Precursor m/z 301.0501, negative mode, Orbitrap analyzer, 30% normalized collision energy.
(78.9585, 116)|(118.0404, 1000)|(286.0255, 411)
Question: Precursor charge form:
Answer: [M-H]-
Question: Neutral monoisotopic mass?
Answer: 302.0571
Question: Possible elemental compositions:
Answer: C9H8F2N6O4 (-0.4 ppm), C14H11ClN4O2 (+1.1 ppm), C9H16FO8P (+2.3 ppm); 34 CHNOPSFCl formulas within 5 ppm
Question: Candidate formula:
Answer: C14H11ClN4O2
Question: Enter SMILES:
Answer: Clc1cc(NC(=O)c2ccc3nccn3n2)ccc1OC
